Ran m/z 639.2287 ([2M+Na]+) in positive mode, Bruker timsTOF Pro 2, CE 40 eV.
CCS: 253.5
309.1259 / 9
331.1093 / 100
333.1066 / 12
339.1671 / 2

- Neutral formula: C15H20N2O3S
